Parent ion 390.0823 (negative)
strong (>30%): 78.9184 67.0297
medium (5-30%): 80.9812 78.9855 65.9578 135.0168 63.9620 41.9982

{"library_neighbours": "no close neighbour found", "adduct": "[M-H]-", "formula": "C18H22BrN3O2", "fragments": "78.9184 Br-; 67.0297 C3H3N2-; 41.9982 CNO-", "diagnostic_ions": "78.9184 = bromide; 41.9982 = cyanate", "groups": "amide, alcohol, benzene ring, imidazole, aryl bromide", "smiles": "O=C(CCc1cccc(Br)c1)NC1CC(Cn2ccnc2)CC1O", "instrument": "Orbitrap ID-X", "collision_energy": "NCE 60"}
